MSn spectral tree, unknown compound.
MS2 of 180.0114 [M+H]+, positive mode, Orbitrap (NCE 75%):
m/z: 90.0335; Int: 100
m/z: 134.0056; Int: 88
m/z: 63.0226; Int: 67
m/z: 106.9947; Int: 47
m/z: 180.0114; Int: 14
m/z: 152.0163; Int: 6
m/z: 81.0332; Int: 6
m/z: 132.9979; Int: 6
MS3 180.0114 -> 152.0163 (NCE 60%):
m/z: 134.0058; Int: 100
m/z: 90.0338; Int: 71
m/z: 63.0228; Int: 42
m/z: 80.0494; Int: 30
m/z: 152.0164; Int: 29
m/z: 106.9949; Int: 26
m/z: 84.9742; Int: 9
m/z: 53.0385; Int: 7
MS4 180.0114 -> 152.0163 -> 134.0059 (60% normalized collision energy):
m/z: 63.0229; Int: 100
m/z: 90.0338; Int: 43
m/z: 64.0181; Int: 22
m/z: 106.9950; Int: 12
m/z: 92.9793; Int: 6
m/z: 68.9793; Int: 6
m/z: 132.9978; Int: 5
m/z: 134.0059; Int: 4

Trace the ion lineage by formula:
C8H6NO2S+ -(CO)-> C7H6NOS+ -(H2O)-> C7H4NS+
FORMULA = C8H5NO2S
SMILES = O=C(O)c1csc2cccnc12
NAME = thieno[3,2-b]pyridine-3-carboxylic acid
